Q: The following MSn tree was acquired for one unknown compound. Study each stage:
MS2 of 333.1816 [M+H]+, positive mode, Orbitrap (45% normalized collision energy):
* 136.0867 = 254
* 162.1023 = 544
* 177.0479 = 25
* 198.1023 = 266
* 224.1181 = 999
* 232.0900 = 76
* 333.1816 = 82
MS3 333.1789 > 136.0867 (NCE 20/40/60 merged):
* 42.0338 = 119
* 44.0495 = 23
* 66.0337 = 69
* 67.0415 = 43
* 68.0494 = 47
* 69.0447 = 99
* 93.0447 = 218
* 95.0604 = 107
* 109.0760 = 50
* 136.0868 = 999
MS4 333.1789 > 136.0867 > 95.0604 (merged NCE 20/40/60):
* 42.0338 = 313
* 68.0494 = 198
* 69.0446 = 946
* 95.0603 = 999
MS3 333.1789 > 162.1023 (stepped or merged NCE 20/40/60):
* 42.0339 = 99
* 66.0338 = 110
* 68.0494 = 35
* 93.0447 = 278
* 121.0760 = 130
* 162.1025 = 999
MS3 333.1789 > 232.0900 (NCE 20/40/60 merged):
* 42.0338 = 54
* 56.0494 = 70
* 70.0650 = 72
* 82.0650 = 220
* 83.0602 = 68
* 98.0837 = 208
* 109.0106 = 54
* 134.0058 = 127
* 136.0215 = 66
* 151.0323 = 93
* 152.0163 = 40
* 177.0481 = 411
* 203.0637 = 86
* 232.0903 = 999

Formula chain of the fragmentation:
C19H21N6+ -(C12H11N3)-> C7H10N3+ -(C2H3N)-> C5H7N2+
C19H21N6+ -(C10H9N3)-> C9H12N3+
Question: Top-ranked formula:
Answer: C19H20N6
Question: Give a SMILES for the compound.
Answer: Cc1nccc(N2CCN(c3cc(-c4ccccc4)ncn3)CC2)n1
